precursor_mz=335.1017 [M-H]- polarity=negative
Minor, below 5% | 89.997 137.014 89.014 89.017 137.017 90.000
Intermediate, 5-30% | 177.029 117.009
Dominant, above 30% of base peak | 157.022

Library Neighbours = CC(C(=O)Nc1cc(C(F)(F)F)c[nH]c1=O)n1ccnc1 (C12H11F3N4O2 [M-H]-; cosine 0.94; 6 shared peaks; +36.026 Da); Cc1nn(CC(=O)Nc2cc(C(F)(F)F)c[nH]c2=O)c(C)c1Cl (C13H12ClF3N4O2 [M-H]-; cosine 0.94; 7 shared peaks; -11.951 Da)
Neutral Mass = 336.1086
Formula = C17H15F3N2O2
Groups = amide, benzene ring, pyridine, trifluoromethyl
Smiles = O=C(Cc1ccc2c(c1)CCC2)Nc1cc(C(F)(F)F)c[nH]c1=O
Instrument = Bruker timsTOF Pro 2
Collision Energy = 60 eV
Ccs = 182.0
